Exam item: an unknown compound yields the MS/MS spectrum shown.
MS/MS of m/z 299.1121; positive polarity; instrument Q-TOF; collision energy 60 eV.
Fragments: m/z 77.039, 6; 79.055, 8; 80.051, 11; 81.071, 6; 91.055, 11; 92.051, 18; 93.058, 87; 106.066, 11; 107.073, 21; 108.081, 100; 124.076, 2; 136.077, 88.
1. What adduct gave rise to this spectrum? [M+H]+
2. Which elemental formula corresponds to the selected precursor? C13H14F3N4O+
3. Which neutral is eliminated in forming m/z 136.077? C5H4F3N3
4. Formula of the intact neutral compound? C13H13F3N4O
5. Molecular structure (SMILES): Cc1cc(C)c(CNc2nccc(C(F)(F)F)n2)c(=O)[nH]1
